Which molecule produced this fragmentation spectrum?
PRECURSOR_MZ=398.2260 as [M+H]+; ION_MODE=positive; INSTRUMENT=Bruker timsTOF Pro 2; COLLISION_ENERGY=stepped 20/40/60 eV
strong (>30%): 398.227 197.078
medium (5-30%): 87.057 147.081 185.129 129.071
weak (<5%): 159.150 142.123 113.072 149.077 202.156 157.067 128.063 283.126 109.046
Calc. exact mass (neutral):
397.2177
Determine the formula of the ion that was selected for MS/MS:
C20H30F2N3O3+
How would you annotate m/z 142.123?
C8H16NO+
Composition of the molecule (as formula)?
C20H29F2N3O3
Groups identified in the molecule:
tertiary amine, urea, benzene ring, morpholine
What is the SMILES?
CC1(C)COCCN1CCNC(=O)NC1CCCc2cc(OC(F)F)ccc21
